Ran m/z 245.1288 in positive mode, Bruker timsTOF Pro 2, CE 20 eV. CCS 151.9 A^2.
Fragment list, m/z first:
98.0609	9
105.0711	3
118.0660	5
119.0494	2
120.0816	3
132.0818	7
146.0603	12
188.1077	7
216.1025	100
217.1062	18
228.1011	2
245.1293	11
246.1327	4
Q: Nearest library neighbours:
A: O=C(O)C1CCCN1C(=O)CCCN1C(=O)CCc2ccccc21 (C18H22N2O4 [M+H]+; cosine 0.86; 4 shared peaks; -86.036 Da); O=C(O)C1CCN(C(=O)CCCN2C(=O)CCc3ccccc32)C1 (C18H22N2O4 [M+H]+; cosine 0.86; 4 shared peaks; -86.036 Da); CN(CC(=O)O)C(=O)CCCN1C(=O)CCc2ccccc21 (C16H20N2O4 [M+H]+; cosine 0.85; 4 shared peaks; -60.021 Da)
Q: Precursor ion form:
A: [M+H-CH3OH]+
Q: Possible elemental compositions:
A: C15H20N2O3 (+1.3 ppm), C13H22F2N2S (+2.0 ppm), C14H25ClO3 (-5.4 ppm); 13 CHNOPSFCl formulas within 10 ppm
Q: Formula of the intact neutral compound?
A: C15H20N2O3
Q: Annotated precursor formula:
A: C14H17N2O2+
Q: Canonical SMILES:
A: COCc1ccccc1CNC(=O)C1(C)CNC(=O)C1
